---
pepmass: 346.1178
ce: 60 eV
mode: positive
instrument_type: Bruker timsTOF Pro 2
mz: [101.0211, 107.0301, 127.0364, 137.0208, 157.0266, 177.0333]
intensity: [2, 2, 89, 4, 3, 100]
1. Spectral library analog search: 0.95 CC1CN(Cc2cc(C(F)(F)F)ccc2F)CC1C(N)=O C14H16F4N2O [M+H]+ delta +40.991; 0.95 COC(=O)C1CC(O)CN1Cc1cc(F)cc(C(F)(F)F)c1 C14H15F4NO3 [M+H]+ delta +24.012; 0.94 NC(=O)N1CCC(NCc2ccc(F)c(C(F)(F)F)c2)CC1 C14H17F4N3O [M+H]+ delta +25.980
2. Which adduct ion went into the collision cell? [M+H]+
3. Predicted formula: C15H15F4N3O2
4. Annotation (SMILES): O=C1NCC2CN(Cc3ccc(F)cc3C(F)(F)F)CCN2C1=O
